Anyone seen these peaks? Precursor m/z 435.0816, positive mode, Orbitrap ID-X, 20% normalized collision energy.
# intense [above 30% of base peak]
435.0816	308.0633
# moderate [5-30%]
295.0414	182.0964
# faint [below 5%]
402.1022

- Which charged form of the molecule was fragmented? [M+H]+
- Monoisotopic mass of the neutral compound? 434.0750
- Provide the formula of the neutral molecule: C18H19ClN6OS2
- Give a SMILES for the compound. Cc1cc(C)nc(SCc2nnc(SCC(=O)Nc3cccc(Cl)c3)n2C)n1
